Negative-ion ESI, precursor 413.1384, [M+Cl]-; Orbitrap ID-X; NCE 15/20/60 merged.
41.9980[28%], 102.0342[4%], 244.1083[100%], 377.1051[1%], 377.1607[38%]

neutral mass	378.1692
formula	C21H22N4O3
fragments	377.1607 C21H21N4O3-, 244.1083 C13H14N3O2-, 102.0342 C7H4N-, 41.9980 CNO-
diagnostic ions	41.9980 = cyanate
smiles	CCOc1ncc(C)c2c1C(c1ccc(C#N)cc1OC)C(C(N)=O)=C(C)N2
name	Finerenone
